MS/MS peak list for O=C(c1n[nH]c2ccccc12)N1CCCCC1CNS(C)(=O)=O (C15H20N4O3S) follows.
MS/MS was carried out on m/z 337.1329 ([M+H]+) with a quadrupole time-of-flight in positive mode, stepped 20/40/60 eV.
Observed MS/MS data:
M/Z | Relative intensity
81.070 | 22
89.039 | 43
90.034 | 151
98.097 | 126
117.045 | 116
145.040 | 999
193.101 | 675
195.098 | 40
241.145 | 68
242.130 | 189
319.123 | 84
337.133 | 312
CCS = 173.0
